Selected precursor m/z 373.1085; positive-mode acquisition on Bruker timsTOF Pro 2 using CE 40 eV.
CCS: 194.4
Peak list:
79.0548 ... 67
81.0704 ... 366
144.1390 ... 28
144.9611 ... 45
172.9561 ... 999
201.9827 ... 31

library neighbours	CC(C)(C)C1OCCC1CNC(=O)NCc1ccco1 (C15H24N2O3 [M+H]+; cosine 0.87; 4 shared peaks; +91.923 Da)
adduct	[M+H]+
neutral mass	372.1007
formula	C17H22Cl2N2O3
fragments	201.9827 C8H6Cl2NO+; 172.9561 C7H3Cl2O+; 144.9611 C6H3Cl2+; 81.0704 C6H9+; 79.0548 C6H7+
name	2-[(3,4-dichlorophenyl)formamido]-N-(4-methoxycyclohexyl)-N-methylacetamide
smiles	c1cc(Cl)c(Cl)cc1C(=O)NCC(=O)N(C)C1CCC(OC)CC1
